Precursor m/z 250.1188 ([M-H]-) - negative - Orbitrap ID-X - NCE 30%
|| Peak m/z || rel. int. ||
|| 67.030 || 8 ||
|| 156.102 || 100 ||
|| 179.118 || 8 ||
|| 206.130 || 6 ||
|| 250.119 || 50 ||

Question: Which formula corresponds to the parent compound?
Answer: C12H17N3O3
Question: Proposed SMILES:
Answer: O=C(O)CCC1CCN(C(=O)c2cn[nH]c2)CC1
